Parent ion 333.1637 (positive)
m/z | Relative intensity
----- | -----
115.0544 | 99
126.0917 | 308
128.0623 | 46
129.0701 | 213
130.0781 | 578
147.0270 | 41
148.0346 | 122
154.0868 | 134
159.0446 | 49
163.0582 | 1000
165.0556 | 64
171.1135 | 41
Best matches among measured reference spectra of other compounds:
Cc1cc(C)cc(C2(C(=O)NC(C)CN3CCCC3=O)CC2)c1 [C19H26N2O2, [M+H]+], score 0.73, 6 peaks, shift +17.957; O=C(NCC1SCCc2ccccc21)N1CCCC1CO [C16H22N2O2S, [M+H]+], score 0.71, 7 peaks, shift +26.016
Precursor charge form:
[M+H]+
Formula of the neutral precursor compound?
C18H24N2O2S
Assign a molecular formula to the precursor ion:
C18H25N2O2S+
MS2 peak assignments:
163.0582 C10H11S+, 154.0868 C8H12NO2+, 148.0346 C9H8S+, 130.0781 C10H10+, 129.0701 C10H9+, 128.0623 C10H8+, 126.0917 C7H12NO+, 115.0544 C9H7+
Structure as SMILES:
CCC(C(=O)NC1CCSc2ccc(C)cc21)N1CCCC1=O
Instrument:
Bruker timsTOF Pro 2
CE:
20/40/60 eV combined
CCS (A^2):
180.6
